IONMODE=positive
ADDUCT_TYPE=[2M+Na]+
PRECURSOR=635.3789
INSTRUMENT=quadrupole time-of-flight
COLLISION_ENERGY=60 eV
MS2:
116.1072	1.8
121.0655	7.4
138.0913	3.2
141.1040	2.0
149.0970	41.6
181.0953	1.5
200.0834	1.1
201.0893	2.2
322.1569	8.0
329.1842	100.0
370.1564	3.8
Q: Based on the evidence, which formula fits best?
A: C17H26N2O3
Q: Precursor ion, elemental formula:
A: C34H52N4NaO6+
Q: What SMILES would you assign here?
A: C(NC(=O)NC(C)c1ccc(OCC)cc1)C1CCCC1O
Q: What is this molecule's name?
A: 1-[1-(4-ethoxyphenyl)ethyl]-3-[(2-hydroxycyclopentyl)methyl]urea
